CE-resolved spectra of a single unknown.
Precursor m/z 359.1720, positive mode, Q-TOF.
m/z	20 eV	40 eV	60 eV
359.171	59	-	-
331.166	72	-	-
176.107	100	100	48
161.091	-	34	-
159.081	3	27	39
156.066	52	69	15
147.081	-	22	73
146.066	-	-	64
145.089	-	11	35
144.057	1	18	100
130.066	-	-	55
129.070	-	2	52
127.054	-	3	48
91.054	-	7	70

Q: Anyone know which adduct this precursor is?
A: [M+H]+
Q: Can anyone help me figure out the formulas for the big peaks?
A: 176.107 C11H14NO+, 159.081 C11H11O+, 147.081 C10H11O+, 145.089 C10H11N+, 130.066 C9H8N+, 129.070 C10H9+, 127.054 C10H7+, 91.054 C7H7+
Q: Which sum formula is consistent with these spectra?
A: C18H22N4O4
Q: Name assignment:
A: (3S,4R)-4-[4-(7-methoxy-2,3,4,5-tetrahydro-1H-3-benzazepine-3-carbonyl)-1H-1,2,3-triazol-1-yl]oxolan-3-ol
Q: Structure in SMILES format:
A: COc1ccc2c(c1)CCN(C(=O)c1cn(C3COCC3O)nn1)CC2
